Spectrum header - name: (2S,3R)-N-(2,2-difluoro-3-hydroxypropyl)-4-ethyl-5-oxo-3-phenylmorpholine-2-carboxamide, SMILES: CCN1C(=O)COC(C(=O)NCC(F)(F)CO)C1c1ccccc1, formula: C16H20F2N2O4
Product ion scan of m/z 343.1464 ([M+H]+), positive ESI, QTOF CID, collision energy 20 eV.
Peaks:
MZ	relative abundance	label
86.060	35	C4H8NO+
114.055	9	C5H8NO2+
148.112	7	C10H14N+
174.092	5	C11H12NO+
204.102	6	C12H14NO2+
206.118	100
212.089	7	C11H12F2NO+
232.098	29	C10H15FNO4+
240.084	5	C12H12F2NO2+
270.094	7	C13H14F2NO3+
298.089	6	C14H14F2NO4+
343.146	24	C16H21F2N2O4+
